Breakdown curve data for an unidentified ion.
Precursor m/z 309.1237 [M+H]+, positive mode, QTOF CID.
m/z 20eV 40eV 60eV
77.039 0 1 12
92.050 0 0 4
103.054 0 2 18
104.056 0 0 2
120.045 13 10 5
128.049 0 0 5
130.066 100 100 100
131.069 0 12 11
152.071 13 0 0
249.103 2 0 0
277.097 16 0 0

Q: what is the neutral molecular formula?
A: C18H16N2O3
Q: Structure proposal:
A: c12ccccc1c(CC(=O)Nc1ccccc1C(=O)OC)c[nH]2
Q: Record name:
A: methyl 2-[2-(1H-indol-3-yl)acetamido]benzoate
